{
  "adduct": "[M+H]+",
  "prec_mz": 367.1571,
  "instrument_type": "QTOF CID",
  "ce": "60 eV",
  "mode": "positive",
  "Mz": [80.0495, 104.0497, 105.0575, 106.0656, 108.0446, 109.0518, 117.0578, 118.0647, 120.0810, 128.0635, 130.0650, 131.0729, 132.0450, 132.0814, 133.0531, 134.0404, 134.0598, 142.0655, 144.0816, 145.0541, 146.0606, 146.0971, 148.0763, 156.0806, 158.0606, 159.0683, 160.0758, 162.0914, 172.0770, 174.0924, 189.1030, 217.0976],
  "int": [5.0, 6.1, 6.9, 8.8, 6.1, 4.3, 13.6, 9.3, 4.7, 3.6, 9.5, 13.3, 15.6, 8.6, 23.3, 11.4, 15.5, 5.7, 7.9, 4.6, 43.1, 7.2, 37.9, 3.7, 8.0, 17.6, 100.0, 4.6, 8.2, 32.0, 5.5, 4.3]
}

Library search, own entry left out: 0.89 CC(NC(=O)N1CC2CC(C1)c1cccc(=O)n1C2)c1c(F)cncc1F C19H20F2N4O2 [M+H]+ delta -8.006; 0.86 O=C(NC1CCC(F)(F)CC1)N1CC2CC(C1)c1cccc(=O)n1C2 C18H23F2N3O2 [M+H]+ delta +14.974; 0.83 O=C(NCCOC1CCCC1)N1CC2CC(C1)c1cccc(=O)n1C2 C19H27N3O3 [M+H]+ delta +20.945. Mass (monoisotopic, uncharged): 366.1492. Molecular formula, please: C20H19FN4O2. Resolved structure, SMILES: N#Cc1ccc(CNC(=O)N2CC3CC(C2)c2cccc(=O)n2C3)cc1F.
